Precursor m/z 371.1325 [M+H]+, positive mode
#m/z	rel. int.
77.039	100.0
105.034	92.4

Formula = C19H16F2N4O2
Smiles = O=C(c1ccccc1)N1CCC(c2nc(-c3ccc(C(F)F)nc3)no2)C1
Instrument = Bruker timsTOF Pro 2
Collision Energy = 60 eV
Ccs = 189.8
